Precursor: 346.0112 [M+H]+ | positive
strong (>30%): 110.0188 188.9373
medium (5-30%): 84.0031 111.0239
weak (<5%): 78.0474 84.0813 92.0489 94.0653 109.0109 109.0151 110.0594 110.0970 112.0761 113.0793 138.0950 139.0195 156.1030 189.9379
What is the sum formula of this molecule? C13H16BrNO3S
Which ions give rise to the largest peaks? 188.9373 C6H6BrS+, 110.0188 C6H6S+, 84.0031 C4H4S+
Class-specific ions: 84.0813 = tetrahydropyridinium (piperidine type)
Assigned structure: CC(C(=O)N1CCC(C(=O)O)CC1)c1ccc(Br)s1
Instrument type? Bruker timsTOF Pro 2
CE: 60 eV
Collision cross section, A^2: 169.4
